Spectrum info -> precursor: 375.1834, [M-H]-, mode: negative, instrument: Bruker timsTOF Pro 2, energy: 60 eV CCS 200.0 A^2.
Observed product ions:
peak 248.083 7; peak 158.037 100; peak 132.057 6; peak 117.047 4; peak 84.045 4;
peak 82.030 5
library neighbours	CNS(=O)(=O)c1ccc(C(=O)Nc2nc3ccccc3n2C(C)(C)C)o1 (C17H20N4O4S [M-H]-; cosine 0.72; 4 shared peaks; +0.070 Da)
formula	C22H24N4O2
name	3-[(2-oxopyrrolidin-1-yl)methyl]-N-(1-propyl-1H-1,3-benzodiazol-2-yl)benzamide
smiles	CCCn1c(NC(=O)c2cccc(CN3CCCC3=O)c2)nc2ccccc21
